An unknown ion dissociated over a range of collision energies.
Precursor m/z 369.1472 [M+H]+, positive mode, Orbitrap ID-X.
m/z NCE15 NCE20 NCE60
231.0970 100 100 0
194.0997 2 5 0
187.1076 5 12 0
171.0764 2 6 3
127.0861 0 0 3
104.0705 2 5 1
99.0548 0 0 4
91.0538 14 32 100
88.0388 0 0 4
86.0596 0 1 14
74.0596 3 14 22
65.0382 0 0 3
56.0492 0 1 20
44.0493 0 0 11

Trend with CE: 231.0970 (C9H15N2O5+) dominant early, 91.0538 (C7H7+) dominant late.
Q: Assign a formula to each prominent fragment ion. 231.0970 C9H15N2O5+; 187.1076 C8H15N2O3+; 91.0538 C7H7+; 86.0596 C4H8NO+; 74.0596 C3H8NO+; 56.0492 C3H6N+; 44.0493 C2H6N+. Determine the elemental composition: C17H24N2O5S. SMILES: COC(=O)C(C)NC(=O)C(CCSC)NC(=O)OCc1ccccc1.
